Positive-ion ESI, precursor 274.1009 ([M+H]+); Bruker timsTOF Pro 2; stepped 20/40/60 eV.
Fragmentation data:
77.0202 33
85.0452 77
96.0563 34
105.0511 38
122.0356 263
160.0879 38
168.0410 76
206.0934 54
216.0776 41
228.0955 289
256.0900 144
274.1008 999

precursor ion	C11H14F2N3O3+
fragments	256.0900 C11H12F2N3O2+; 228.0955 C10H12F2N3O+; 168.0410 C6H6N3O3+; 105.0511 C5H7F2+; 85.0452 C5H6F+; 77.0202 C3H3F2+
formula	C11H13F2N3O3
rdbe	6
smiles	O=C(O)Cn1ccc(NC(=O)C2(C(F)F)CCC2)n1
